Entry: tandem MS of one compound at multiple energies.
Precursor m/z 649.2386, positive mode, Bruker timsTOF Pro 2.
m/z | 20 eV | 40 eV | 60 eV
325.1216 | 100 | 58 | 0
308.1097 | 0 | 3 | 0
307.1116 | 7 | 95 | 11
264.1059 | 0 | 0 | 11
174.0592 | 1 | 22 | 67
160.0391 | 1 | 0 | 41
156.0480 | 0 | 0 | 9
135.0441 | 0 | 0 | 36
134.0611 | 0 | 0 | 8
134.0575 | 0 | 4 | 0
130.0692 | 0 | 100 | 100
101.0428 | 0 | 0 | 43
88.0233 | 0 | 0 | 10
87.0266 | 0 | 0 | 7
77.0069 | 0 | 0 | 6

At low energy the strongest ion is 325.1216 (C15H21N2O4S+), but at high energy 130.0692 (C6H12NS+) outgrows it.
Adduct: [2M+H]+
Formula: C15H20N2O4S
Smiles: CC1CN(C(=O)NCc2cccc(C(=O)O)c2)CCS(=O)C1
Name: 3-{[(6-methyl-1-oxo-1lambda4,4-thiazepane-4-carbonyl)amino]methyl}benzoic acid
